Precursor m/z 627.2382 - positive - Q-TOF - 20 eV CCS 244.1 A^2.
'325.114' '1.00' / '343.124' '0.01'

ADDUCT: [2M+Na]+
NEUTRAL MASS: 302.1242
FORMULA: C14H17F3N2O2
